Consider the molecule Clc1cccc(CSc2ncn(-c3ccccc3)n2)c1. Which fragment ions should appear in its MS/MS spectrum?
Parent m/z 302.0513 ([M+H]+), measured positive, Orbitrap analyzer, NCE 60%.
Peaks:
125.015 100
62.018 34
46.995 10
61.010 7
177.035 6
